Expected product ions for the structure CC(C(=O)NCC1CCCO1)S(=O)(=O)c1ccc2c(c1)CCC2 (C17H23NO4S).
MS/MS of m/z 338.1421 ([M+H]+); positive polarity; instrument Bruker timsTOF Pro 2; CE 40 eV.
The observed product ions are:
strong (>30%): 117.070 [C9H9+] 181.032 [C9H9O2S+] 145.102 145.071
medium (5-30%): 85.065 [C5H9O+] 84.057 [C5H8O+] 165.037 [C9H9OS+] 115.055 [C9H7+] 237.059 [C12H13O3S+] 185.029 102.092 [C5H12NO+] 84.081 [C5H10N+]
Collision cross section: 180.8
